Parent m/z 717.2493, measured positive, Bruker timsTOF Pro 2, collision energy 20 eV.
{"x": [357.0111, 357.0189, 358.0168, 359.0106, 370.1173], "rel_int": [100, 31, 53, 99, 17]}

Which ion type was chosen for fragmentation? [2M+Na]+. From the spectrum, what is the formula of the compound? C17H21N3O3S. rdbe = 9.
